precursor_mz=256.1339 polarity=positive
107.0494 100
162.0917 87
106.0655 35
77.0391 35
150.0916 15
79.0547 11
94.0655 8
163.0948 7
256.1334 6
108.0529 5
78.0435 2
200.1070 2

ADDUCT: [M+H]+
CANDIDATE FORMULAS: C9H17N7S (0.0 ppm), C10H23Cl2N3 (-1.1 ppm), C16H17NO2 (+2.7 ppm); 15 CHNOPSFCl formulas within 10 ppm
FORMULA: C16H17NO2
FRAGMENTS: 162.0917 C10H12NO+, 107.0494 C7H7O+, 106.0655 C7H8N+
SMILES: c1(OCc2cccc(NC(=O)CC)c2)ccccc1
INSTRUMENT: Bruker timsTOF Pro 2
COLLISION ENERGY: stepped 20/40/60 eV
CCS: 165.1
